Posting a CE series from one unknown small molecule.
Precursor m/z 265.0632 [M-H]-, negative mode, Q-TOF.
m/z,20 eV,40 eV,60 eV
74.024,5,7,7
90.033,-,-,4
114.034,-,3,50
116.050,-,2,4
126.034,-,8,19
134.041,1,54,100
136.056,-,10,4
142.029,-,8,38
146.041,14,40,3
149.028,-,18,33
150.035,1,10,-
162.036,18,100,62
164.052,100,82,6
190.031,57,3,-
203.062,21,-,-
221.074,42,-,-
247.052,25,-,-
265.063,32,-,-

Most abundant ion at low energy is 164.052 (C9H7FNO-); at high energy it is 134.041 (C8H5FN-).
Main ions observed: 247.052 C12H8FN2O3-; 221.074 C11H10FN2O2-; 203.062 C11H8FN2O-; 190.031 C10H5FNO2-; 164.052 C9H7FNO-; 162.036 C9H5FNO-; 146.041 C9H5FN-; 142.029 C9H4NO-. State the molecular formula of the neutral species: C12H11FN2O4. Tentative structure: O=C(O)CNC(=O)C1CC(=O)Nc2cc(F)ccc21.
